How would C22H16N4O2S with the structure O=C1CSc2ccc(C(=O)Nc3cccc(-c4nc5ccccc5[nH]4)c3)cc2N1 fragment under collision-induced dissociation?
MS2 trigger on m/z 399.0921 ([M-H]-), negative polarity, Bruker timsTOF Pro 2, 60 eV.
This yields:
115.029: 3 (C7H3N2-), 121.000: 4 (C6H3NS-), 122.007: 14 (C6H4NS-), 164.017: 5 (C8H6NOS-), 191.061: 22 (C13H7N2-), 207.081: 14, 234.067: 100 (C14H8N3O-), 337.107: 3 (C21H13N4O-), 365.103: 3 (C22H13N4O2-)
Collision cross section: 206.8
